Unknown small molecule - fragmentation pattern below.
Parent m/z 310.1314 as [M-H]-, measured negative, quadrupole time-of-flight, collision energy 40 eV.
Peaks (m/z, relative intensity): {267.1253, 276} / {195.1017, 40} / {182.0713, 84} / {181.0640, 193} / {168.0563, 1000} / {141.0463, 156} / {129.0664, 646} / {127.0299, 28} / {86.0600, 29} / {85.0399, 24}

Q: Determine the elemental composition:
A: C16H17N5O2
Q: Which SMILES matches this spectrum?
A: C1CN(C(=O)NCc2nc(-c3cccc(C#N)c3)c[nH]2)CCO1
